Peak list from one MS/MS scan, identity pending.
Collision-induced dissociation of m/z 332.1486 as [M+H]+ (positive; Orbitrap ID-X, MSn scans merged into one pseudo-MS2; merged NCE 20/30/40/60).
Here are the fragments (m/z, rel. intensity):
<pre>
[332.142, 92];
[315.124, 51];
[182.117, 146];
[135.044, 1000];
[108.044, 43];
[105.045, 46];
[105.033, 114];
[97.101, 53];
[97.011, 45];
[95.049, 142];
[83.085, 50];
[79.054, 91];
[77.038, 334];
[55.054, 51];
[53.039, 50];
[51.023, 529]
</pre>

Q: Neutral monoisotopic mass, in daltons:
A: 331.1420
Q: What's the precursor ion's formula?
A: C18H22NO5+
Q: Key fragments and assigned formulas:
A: 182.117 C10H16NO2+, 135.044 C8H7O2+, 95.049 C6H7O+, 77.038 C6H5+, 51.023 C4H3+
Q: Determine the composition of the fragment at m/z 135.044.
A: C8H7O2+
Q: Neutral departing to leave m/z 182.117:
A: C8H6O3
Q: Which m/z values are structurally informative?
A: 135.044 = methylenedioxybenzyl or methoxybenzoyl; 77.038 = phenyl
Q: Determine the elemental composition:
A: C18H21NO5
Q: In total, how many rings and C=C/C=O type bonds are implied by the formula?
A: 9
Q: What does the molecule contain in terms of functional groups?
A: lactone, amide, benzene ring
Q: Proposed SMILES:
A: CC12CCC(C(=O)NCc3ccc4c(c3)OCO4)(OC1=O)C2(C)C
Q: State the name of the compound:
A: N-(1,3-benzodioxol-5-ylmethyl)-4,7,7-trimethyl-3-oxo-2-oxabicyclo[2.2.1]heptane-1-carboxamide
